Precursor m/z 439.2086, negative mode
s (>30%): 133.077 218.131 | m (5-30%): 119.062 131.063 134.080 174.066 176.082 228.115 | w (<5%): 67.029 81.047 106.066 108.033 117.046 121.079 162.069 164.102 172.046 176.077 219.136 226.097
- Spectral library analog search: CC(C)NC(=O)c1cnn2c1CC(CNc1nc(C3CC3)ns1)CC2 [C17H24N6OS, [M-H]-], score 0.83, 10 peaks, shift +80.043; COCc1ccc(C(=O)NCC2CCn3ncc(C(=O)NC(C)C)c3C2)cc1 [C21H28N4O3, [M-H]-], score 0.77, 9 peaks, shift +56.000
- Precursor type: [M+HCOO]-
- What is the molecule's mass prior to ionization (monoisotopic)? 394.2117
- State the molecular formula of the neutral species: C21H26N6O2
- Determine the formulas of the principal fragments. 228.115 C13H14N3O-, 218.131 C12H16N3O-, 174.066 C9H8N3O-, 133.077 C8H9N2-, 131.063 C8H7N2-
- Identify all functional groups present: amide, benzene ring, imidazole, pyrazole
- Any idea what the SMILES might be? CC(C)NC(=O)c1cnn2c1CC(CNC(=O)c1ccc3c(c1)ncn3C)CC2
- Which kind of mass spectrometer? Bruker timsTOF Pro 2
- Collision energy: 60 eV
- Collision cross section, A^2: 211.6
